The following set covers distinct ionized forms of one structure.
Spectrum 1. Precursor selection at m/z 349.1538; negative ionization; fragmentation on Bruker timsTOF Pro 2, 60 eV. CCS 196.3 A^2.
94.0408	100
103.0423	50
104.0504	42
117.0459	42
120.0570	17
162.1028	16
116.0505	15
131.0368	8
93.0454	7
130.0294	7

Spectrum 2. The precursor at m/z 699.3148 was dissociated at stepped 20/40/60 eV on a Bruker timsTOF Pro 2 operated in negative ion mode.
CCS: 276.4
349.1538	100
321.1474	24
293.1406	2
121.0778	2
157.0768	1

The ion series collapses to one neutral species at 350.1611 from 349.1538 as [M-H]-; 350.1610 from 699.3148 as [2M-H]-.
{"formula": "C17H18N8O", "fragments": "from the [2M-H]- precursor, 349.1538 C17H17N8O-", "smiles": "O=C(Nc1ccc(-c2nnn[nH]2)cc1)C1CCN(c2cnccn2)CC1"}
